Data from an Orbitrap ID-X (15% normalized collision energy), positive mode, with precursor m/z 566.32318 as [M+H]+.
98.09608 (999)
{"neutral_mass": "565.3165", "candidate_formulas": "C33H39N7O2 (-1.1 ppm), C20H46F3N9O2S2 (-1.6 ppm), C20H47N5O13 (-2.0 ppm), C28H47F4N3S2 (+2.0 ppm); 119 CHNOPSFCl formulas within 5 ppm", "formula": "C33H39N7O2", "smiles": "C=CC(=O)N1CCN(c2nc(OCC3CCCN3C)nc3c2CCN(c2cccc4cccc(C)c24)C3)CC1CC#N"}
